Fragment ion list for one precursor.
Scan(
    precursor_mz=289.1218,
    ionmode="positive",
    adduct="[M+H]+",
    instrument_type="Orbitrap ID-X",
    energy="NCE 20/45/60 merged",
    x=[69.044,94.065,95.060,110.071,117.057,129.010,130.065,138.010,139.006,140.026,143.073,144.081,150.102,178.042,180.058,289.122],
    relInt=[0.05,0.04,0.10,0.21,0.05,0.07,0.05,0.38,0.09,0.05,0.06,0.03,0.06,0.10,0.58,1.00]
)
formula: C15H17ClN4
smiles: Cc1nccc(NC2CCN(c3ccc(Cl)cc3)C2)n1
